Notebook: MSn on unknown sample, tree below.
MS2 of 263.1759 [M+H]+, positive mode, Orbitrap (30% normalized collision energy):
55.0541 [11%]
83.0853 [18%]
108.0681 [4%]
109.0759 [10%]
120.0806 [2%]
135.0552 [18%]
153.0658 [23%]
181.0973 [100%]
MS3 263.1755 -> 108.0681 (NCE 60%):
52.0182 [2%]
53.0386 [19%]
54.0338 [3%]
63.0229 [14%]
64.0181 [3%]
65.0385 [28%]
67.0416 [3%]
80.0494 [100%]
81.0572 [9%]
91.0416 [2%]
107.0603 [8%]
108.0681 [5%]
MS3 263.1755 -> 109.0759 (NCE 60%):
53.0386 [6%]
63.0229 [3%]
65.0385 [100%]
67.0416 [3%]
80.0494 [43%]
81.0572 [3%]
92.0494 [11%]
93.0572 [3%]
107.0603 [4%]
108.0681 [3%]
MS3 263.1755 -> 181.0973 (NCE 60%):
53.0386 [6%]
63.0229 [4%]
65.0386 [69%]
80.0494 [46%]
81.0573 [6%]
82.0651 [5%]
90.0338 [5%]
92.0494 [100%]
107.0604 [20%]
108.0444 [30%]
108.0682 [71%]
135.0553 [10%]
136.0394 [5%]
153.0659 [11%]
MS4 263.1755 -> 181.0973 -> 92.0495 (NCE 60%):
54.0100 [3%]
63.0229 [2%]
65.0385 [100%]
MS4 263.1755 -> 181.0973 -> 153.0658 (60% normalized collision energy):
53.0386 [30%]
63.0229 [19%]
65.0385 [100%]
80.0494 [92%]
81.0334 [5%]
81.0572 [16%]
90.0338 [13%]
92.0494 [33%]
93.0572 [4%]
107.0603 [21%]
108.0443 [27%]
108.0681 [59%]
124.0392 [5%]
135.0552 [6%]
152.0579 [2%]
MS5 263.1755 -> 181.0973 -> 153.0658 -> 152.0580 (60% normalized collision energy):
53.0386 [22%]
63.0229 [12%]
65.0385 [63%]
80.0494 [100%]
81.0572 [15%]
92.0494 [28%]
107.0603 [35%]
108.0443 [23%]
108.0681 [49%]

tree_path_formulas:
C15H23N2O2+ -(C9H15O2)-> C6H8N2+
C15H23N2O2+ -(C9H14O2)-> C6H9N2+
C15H23N2O2+ -(C6H10)-> C9H13N2O2+ -(C3H7NO2)-> C6H6N+
C15H23N2O2+ -(C6H10)-> C9H13N2O2+ -(C2H4)-> C7H9N2O2+ -(H)-> C7H8N2O2+
Question: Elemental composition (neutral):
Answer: C15H22N2O2
Question: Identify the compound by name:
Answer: Ferrostatin-1
Question: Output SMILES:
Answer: CCOC(=O)c1ccc(NC2CCCCC2)c(N)c1
